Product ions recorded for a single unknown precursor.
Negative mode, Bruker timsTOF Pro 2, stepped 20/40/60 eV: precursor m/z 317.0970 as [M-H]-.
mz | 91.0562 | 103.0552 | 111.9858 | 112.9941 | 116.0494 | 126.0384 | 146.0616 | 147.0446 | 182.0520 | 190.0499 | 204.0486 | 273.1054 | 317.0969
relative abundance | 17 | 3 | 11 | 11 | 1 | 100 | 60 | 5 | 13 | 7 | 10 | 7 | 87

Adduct [M-H]- -> M = 317.0970 + 1.0073 = 318.1043 Da
Of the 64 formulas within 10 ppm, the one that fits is C16H18N2O3S (+1.5 ppm, RDBE 9).
Main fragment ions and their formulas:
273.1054 C15H17N2OS-, loss of carbon dioxide (CO2)
190.0499 C10H8NO3-, loss of C6H9NS
182.0520 C8H10N2OS-, loss of C8H7O2
147.0446 C9H7O2-, loss of C7H10N2OS
146.0616 C9H8NO-, loss of C7H9NO2S
126.0384 C6H8NS-, loss of C10H9NO3
112.9941 C4H3NOS-, loss of C12H14NO2
111.9858 C4H2NOS-, loss of C12H15NO2
91.0562 C7H7-, loss of C9H10N2O3S
These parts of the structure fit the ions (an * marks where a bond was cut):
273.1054 *C(Cc1ccccc1)NC(=O)c1cnc(CCC)s1
190.0499 *C(=O)NC(Cc1ccccc1)C(=O)O
182.0520 *C(*)NC(=O)c1cnc(CCC)s1
147.0446 *C(Cc1ccccc1)C(=O)O
So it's OC(=O)C(Cc1ccccc1)NC(=O)c1cnc(CCC)s1, which fits C16H18N2O3S.
